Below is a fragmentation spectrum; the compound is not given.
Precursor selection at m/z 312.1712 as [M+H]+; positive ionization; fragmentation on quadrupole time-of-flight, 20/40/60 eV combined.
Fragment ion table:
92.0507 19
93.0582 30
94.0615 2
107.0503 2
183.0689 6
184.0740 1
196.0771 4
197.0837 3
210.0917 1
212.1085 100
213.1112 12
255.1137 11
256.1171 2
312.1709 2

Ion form [M+H]+; neutral M computed as 312.1712 - 1.0073 = 311.1639.
Accurate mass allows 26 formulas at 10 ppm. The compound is C18H21N3O2 (+1.8 ppm, 10 rings plus double bonds).
Given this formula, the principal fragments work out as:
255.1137 C15H15N2O2+, loss of C3H7N
212.1085 C14H14NO+, loss of C4H8N2O
183.0689 C12H9NO+, loss of C6H13N2O
93.0582 C6H7N+, loss of C12H15N2O2
92.0507 C6H6N+, loss of C12H16N2O2
The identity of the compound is C=CCNC(=O)NC(C)c1cccc(OCc2ccccn2)c1, formula C18H21N3O2.
